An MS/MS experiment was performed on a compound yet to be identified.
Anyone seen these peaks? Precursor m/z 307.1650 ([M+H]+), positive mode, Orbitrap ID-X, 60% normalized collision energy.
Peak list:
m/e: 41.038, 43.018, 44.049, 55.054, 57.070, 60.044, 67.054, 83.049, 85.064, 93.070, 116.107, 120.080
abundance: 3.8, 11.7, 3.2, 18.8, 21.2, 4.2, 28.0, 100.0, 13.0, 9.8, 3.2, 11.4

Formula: C16H22N2O4
Smiles: Cc1cccc(C(NC(=O)N(C)C2CCOCC2)C(=O)O)c1
